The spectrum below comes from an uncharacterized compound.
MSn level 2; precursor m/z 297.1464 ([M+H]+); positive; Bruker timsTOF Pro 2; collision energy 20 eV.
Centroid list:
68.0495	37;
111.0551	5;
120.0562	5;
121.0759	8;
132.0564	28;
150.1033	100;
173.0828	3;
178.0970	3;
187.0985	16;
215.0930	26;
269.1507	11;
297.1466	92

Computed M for [M+H]+: 297.1464 - 1.0073 = 296.1391
Formula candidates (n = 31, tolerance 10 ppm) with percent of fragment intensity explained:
C15H16N6O +1.9 ppm, 100%
C12H17FN6O2 -2.0 ppm, 85%
C13H21N4O2P -3.7 ppm, 85%
C12H20N6OS -9.5 ppm, 85%
The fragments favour C15H16N6O (+1.9 ppm; RDBE 11).
How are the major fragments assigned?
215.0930 C11H11N4O+, loss of C4H6N2
187.0985 C10H11N4+, loss of C5H6N2O
150.1033 C8H12N3+, loss of C7H5N3O
132.0564 C7H6N3+, loss of C8H11N3O
68.0495 C4H6N+, loss of C11H11N5O
Record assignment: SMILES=Cc1cnn(C2CN(Cc3nc(-c4cccnc4)no3)C2)c1; formula=C15H16N6O
